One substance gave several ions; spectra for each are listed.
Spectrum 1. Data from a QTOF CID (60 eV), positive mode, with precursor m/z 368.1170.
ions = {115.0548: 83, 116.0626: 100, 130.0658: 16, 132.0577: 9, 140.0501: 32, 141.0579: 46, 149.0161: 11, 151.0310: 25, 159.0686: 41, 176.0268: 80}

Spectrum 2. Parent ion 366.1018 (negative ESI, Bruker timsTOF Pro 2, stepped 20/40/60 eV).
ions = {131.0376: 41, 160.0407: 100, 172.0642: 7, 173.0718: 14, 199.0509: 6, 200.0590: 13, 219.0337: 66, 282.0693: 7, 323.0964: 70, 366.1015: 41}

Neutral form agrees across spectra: 367.1097 from 368.1170 as [M+H]+; 367.1091 from 366.1018 as [M-H]-.
FORMULA	C20H18ClN3O2
FRAGMENTS	from the [M+H]+ precursor, 176.0268 C10H7ClN+, 141.0579 C10H7N+, 140.0501 C10H6N+, 116.0626 C9H8+, 115.0548 C9H7+
SMILES	C1Cc2c(Cl)cccc2CN1C(=O)Nc1c(C)noc1-c1ccccc1
